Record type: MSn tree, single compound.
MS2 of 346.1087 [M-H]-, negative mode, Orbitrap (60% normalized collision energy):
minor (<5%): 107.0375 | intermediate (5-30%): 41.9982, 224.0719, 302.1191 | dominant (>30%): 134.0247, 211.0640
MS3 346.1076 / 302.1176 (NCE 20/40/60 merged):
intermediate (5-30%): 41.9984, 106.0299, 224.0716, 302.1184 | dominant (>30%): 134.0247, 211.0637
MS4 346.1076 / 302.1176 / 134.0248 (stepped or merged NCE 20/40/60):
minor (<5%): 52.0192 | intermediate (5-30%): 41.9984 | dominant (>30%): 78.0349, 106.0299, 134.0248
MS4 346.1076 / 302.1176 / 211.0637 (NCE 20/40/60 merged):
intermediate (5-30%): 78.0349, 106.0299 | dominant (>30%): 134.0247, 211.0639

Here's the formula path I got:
C21H16NO4-, minus CO2 gives C20H16NO2-, minus C13H12 gives C7H4NO2-
C21H16NO4-, minus CO2 gives C20H16NO2-, minus C7H7 gives C13H9NO2-
Give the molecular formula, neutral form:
C21H17NO4
Structure, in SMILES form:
Cc1ccc(Oc2ccc(NC(=O)c3ccccc3C(=O)O)cc2)cc1
What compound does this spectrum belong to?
2-[[4-(4-methylphenoxy)phenyl]carbamoyl]benzoic acid
